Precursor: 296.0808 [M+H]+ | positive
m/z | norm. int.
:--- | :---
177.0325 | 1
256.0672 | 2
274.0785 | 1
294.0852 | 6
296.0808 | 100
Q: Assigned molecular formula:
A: C14H9F4N3
Q: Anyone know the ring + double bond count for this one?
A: 10
Q: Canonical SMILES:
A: N#Cc1ccc(NCc2cc(F)cc(C(F)(F)F)c2)cn1
Q: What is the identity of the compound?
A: 5-({[3-fluoro-5-(trifluoromethyl)phenyl]methyl}amino)pyridine-2-carbonitrile
Q: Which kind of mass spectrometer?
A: Orbitrap ID-X
Q: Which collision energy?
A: NCE 20%
